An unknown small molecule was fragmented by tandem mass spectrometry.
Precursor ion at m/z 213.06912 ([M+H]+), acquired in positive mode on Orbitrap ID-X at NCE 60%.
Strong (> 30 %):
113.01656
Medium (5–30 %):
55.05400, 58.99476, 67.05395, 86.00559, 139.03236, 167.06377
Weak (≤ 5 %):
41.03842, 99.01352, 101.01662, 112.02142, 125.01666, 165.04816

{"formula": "C9H12N2O2S", "smiles": "C1CN(c2nccs2)CCC1C(=O)O", "name": "1-(1,3-thiazol-2-yl)piperidine-4-carboxylic Acid"}
